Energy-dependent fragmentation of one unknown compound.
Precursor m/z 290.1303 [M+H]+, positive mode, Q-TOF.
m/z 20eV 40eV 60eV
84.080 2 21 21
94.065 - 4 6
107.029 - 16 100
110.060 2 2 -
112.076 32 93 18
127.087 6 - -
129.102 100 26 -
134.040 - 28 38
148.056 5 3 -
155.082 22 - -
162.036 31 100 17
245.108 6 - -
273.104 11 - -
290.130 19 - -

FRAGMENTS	273.104 C15H14FN2O2+, 162.036 C9H5FNO+, 155.082 C7H11N2O2+, 134.040 C8H5FN+, 129.102 C6H13N2O+, 112.076 C6H10NO+, 84.080 C5H10N+
FORMULA	C15H16FN3O2
SMILES	NC(=O)C1CCN(C(=O)c2cc3cc(F)ccc3[nH]2)CC1
